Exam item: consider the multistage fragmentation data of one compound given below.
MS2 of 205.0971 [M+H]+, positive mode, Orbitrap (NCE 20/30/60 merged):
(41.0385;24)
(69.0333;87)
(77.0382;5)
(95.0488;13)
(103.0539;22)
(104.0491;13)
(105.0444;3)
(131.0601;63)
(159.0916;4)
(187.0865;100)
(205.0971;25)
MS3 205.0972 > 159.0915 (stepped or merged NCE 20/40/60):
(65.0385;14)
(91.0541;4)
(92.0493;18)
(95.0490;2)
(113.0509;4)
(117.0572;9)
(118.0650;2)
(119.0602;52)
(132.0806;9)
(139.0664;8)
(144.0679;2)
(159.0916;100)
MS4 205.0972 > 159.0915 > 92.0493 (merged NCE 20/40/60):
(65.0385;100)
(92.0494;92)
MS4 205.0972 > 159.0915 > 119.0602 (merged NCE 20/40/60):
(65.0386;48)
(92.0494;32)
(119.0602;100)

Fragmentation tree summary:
C11H13N2O2+ -(CH2O2)-> C10H11N2+ -(C3H4)-> C7H7N2+
Formula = C11H12N2O2
Smiles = CC(Cn1ncc2ccccc21)C(=O)O
Name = 3-(1H-indazol-1-yl)-2-methylpropanoic acid
